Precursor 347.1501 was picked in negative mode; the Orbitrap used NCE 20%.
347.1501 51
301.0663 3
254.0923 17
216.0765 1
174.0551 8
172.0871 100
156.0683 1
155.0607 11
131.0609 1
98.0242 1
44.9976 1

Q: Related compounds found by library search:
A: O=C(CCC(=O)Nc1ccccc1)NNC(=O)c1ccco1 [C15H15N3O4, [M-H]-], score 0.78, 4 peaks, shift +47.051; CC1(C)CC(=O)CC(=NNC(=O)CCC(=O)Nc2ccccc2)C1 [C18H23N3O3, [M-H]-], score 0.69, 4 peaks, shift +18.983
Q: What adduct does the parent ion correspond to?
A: [M-H]-
Q: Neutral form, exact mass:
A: 348.1586
Q: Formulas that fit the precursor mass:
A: C17H26F2O3S (+0.9 ppm), C12H21F5N4O2 (-3.1 ppm), C20H20N4O2 (-3.6 ppm); 33 CHNOPSFCl formulas within 5 ppm
Q: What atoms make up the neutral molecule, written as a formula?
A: C20H20N4O2
Q: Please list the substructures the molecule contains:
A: amide, benzene ring, indole
Q: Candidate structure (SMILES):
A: C(=NNC(=O)CCC(=O)Nc1ccccc1)c1c(C)[nH]c2ccccc12
